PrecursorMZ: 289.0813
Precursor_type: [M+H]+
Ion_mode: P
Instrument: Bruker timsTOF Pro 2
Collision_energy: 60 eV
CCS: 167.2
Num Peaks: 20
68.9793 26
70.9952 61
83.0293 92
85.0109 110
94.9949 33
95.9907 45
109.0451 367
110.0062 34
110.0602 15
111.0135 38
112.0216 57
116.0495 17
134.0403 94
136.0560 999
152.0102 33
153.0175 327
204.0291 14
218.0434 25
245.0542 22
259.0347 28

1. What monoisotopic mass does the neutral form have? 288.0733
2. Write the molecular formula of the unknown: C15H13FN2OS
3. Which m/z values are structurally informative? 109.0451 = fluorobenzyl
4. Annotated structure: Cc1cc(-c2nc(-c3c(C)noc3C)cs2)ccc1F
5. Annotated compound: 4-[2-(4-fluoro-3-methylphenyl)-1,3-thiazol-4-yl]-3,5-dimethyl-1,2-oxazole
